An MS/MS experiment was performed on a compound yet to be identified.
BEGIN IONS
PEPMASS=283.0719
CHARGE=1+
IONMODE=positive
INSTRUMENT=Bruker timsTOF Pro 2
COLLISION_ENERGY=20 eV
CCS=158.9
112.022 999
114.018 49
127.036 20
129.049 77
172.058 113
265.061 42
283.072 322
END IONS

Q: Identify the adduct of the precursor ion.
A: [M+H]+
Q: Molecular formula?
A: C13H12F2N2OS
Q: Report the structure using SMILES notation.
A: O=C(Cc1c(F)cccc1F)NCCc1nccs1
